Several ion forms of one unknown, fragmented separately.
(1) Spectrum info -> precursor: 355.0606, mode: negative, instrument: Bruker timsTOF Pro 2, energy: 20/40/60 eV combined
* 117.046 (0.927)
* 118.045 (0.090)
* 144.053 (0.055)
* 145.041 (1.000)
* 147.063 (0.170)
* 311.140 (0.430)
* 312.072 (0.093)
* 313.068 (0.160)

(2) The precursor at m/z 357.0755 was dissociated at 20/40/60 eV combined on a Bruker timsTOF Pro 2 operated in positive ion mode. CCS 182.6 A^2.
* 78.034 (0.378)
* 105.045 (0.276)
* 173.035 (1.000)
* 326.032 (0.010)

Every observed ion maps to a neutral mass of 356.0679 from 355.0606 as [M-H]-; 356.0682 from 357.0755 as [M+H]+.
{"formula": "C17H13ClN4O3", "fragments": "from the [M+H]+ precursor, 173.035 C9H5N2O2+", "smiles": "CNC(=O)c1cc(NC(=O)c2cnc3ccccn3c2=O)ccc1Cl"}
